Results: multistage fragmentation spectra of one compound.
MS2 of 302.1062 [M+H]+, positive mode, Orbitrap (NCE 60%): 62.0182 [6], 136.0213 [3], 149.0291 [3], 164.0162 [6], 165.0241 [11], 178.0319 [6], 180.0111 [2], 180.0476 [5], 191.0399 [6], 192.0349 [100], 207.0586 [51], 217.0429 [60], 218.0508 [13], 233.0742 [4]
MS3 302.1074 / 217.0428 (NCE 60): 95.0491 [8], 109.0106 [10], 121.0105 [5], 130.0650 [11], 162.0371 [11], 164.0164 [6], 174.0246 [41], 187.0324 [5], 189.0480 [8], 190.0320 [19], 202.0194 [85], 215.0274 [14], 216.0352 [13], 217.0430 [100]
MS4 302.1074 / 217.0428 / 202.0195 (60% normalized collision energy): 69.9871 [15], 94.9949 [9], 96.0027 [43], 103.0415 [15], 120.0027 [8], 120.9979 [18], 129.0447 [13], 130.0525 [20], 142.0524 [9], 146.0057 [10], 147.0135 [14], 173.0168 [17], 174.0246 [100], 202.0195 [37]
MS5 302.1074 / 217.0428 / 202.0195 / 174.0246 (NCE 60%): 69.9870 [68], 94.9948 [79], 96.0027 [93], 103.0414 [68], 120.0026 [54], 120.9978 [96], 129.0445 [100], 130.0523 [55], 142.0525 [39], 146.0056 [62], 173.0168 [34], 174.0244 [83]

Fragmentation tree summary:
C14H16N5OS+, minus C3H7N3 gives C11H9N2OS+, minus CH3 gives C10H6N2OS+, minus CO gives C9H6N2S+
formula	C14H15N5OS
smiles	COc1ccc(C)c2sc(N3CC(n4nccn4)C3)nc12
name	4-methoxy-7-methyl-2-[3-(2H-1,2,3-triazol-2-yl)azetidin-1-yl]-1,3-benzothiazole
